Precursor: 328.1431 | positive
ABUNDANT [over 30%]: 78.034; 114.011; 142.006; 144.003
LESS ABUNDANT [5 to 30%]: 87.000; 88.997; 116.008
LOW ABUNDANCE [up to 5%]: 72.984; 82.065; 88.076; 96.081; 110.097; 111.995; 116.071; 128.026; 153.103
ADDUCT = [M+H]+
CANDIDATE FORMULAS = C8H22ClN9OS (+0.5 ppm), C15H22ClN3O3 (+2.6 ppm), C13H18F5N3O (-3.6 ppm), C10H19F6N3O2 (-7.1 ppm), C8H19ClFN9O2 (+7.3 ppm); 42 CHNOPSFCl formulas within 10 ppm
FORMULA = C15H22ClN3O3
SMILES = COC(=O)CN1CCCC(CNC(=O)c2cc(Cl)cn2C)C1
INSTRUMENT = Bruker timsTOF Pro 2
COLLISION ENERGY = 60 eV
CCS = 176.1
